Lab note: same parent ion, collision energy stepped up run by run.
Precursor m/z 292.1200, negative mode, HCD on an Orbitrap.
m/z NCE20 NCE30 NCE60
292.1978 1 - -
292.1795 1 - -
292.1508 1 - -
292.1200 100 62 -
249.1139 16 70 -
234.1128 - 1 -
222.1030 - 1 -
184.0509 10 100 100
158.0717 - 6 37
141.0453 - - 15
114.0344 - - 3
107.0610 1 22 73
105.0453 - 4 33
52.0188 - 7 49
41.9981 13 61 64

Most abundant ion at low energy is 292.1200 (C16H14N5O-); at high energy it is 184.0509 (C10H6N3O-).
Q: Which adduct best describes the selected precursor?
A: [M-H]-
Q: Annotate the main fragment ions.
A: 184.0509 C10H6N3O-; 158.0717 C9H8N3-; 141.0453 C9H5N2-; 107.0610 C6H7N2-; 105.0453 C6H5N2-; 52.0188 C3H2N-; 41.9981 CNO-
Q: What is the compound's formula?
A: C16H15N5O
Q: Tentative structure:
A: O=C(Nc1cccc(-c2ccn[nH]2)c1)c1n[nH]c2c1CCC2
